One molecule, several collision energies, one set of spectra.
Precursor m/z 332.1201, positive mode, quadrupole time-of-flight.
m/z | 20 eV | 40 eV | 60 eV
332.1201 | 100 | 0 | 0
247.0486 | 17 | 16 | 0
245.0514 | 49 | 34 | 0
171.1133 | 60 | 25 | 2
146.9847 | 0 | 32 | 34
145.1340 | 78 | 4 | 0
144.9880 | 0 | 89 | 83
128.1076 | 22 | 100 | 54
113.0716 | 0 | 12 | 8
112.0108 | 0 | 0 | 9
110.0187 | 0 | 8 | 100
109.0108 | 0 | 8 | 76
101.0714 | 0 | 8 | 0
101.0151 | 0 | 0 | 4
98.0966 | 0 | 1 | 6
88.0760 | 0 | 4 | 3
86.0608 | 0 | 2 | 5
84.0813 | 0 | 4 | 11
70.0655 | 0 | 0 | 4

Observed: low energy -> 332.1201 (C14H23ClN3O2S+) base peak; high energy -> 110.0187 (C6H6S+) base peak.
- Which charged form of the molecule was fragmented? [M+H]+
- Major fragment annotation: 245.0514 C10H14ClN2OS+, 171.1133 C8H15N2O2+, 145.1340 C7H17N2O+, 144.9880 C6H6ClS+, 128.1076 C7H14NO+, 113.0716 C5H9N2O+, 110.0187 C6H6S+, 109.0108 C6H5S+
- Assigned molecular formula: C14H22ClN3O2S
- Deduced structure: CC(CN1CCOCC1)NC(=O)NCCc1ccc(Cl)s1
- Exam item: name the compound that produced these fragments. 3-[2-(5-chlorothiophen-2-yl)ethyl]-1-[1-(morpholin-4-yl)propan-2-yl]urea
